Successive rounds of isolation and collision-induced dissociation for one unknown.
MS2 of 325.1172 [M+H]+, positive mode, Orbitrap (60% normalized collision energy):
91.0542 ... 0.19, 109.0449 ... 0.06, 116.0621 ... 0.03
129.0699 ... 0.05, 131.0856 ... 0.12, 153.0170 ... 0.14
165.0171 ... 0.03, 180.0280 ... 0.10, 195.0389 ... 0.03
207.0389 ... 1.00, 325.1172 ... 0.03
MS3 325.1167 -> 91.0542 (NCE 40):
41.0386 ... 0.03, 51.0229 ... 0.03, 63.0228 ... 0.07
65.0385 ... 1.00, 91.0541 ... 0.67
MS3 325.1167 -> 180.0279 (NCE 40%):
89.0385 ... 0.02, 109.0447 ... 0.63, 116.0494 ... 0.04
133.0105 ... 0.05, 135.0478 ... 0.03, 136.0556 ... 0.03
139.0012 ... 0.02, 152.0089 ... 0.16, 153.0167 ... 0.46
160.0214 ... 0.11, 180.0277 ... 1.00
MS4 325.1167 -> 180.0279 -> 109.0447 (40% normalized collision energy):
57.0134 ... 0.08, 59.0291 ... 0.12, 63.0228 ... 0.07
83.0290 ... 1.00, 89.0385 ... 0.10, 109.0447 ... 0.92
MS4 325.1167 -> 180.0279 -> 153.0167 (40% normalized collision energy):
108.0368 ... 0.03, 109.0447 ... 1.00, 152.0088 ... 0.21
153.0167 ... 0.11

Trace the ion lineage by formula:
C19H18FN2S+ -(C12H11FN2S)-> C7H7+
C19H18FN2S+ -(C10H11N)-> C9H7FNS+ -(CHN)-> C8H6FS+
1. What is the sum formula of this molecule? C19H17FN2S
2. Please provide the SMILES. c1cc(-c2csc(N3CCC(c4ccccc4)C3)n2)ccc1F
3. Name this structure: 4-(4-fluorophenyl)-2-(3-phenylpyrrolidin-1-yl)-1,3-thiazole
